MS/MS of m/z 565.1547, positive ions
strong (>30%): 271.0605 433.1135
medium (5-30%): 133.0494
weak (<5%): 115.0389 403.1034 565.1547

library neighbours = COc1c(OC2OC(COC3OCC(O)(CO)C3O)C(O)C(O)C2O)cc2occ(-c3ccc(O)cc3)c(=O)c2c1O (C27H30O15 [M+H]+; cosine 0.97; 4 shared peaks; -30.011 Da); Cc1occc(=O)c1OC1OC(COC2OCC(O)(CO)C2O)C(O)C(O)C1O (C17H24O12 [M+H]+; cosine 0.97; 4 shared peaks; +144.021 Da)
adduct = [M+H]+
neutral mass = 564.1479
formula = C26H28O14
fragments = 433.1135 C21H21O10+, 403.1034 C20H19O9+, 271.0605 C15H11O5+, 133.0494 C5H9O4+, 115.0389 C5H7O3+
rdbe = 13
class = Phenylpropanoids and polyketides > Isoflavonoids > Isoflavonoid O-glycosides
groups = phenol, alcohol, glycoside, benzene ring
smiles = C(OC1OCC(O)(CO)C1O)C1OC(Oc2cc(O)c3c(=O)c(-c4ccc(O)cc4)coc3c2)C(O)C(O)C1O
name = Ambocin
main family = Fabaceae
instrument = Orbitrap ID-X
collision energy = NCE 15%
